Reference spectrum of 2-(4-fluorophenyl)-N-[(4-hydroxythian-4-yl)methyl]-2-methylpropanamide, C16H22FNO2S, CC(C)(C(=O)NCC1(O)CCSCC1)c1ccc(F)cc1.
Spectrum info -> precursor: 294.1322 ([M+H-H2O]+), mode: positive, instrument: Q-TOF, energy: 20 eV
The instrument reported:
> 30 %: 137.0768 [C9H10F+], 294.1330 [C16H21FNOS+]
5–30 %: 113.0423 [C6H9S+], 130.0692 [C6H12NS+]
≤ 5 %: 109.0448 [C7H6F+], 182.0978 [C10H13FNO+]
Ion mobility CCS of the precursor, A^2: 167.6
